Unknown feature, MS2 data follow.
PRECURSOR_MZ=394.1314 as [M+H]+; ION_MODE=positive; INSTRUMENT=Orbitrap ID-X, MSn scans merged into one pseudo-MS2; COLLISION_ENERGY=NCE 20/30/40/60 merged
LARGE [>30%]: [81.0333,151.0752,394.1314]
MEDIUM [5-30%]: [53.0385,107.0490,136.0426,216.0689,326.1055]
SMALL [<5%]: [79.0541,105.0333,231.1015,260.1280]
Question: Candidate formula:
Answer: C19H23NO6S
Question: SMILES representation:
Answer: COc1ccc(CC(=O)N2CCC(S(=O)(=O)Cc3ccco3)C2)cc1OC
